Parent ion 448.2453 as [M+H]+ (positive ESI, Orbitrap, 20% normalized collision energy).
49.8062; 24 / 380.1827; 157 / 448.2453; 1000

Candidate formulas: C24H29N7O2 (-0.6 ppm), C19H29F4N7O (+2.4 ppm), C19H37F3NO5P (+4.2 ppm), C19H39ClFNO7 (-4.2 ppm); 61 CHNOPSFCl formulas within 5 ppm
Determine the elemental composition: C24H29N7O2
What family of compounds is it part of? Diazinanes / Piperazines
What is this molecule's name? Palbociclib
Which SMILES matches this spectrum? CC(=O)c1c(C)c2cnc(Nc3ccc(N4CCNCC4)cn3)nc2n(C2CCCC2)c1=O
